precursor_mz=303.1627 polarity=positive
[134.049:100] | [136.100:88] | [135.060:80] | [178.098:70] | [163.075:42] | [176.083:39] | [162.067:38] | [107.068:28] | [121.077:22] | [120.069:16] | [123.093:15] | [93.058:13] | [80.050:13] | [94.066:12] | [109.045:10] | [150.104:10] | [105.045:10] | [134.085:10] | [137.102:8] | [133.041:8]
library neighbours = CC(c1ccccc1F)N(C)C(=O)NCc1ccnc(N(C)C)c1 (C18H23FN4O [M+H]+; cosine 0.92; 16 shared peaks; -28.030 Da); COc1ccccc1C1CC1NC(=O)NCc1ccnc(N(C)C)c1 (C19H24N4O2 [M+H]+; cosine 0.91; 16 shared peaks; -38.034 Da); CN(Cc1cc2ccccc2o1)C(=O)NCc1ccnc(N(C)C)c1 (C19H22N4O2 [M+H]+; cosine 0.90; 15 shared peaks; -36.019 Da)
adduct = [M+H]+
candidate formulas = C15H26O4S (+0.8 ppm), C15H24ClFN2O (-2.3 ppm), C16H19FN4O (+3.8 ppm), C19H18N4 (+7.5 ppm); 23 CHNOPSFCl formulas within 10 ppm
formula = C16H19FN4O
precursor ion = C16H20FN4O+
fragments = 178.098 C9H12N3O+, 176.083 C9H10N3O+, 163.075 C8H9N3O+, 162.067 C8H8N3O+, 134.049 C7H6N2O+, 109.045 C7H6F+, 94.066 C6H8N+, 80.050 C5H6N+
diagnostic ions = 109.045 = fluorobenzyl
smiles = N(Cc1ccnc(N(C)C)c1)C(=O)NCc1ccccc1F
name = 3-{[2-(dimethylamino)pyridin-4-yl]methyl}-1-[(2-fluorophenyl)methyl]urea
instrument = Bruker timsTOF Pro 2
collision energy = 60 eV
